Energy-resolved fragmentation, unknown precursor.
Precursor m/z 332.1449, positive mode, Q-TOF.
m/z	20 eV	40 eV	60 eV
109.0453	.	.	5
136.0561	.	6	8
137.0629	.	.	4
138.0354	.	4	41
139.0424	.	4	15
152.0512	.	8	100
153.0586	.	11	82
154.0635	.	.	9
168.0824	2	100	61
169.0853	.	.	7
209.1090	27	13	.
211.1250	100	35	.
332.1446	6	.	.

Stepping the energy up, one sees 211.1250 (C11H16FN2O+) lose its lead to 152.0512 (C8H7FNO+).
By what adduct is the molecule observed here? [M+H]+
Main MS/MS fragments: 211.1250 C11H16FN2O+; 209.1090 C11H14FN2O+; 168.0824 C9H11FNO+; 152.0512 C8H7FNO+; 138.0354 C7H5FNO+
Provide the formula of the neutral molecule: C14H22FN3O3S
Inferred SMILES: CCCNS(=O)(=O)N1CCN(c2ccc(F)cc2OC)CC1
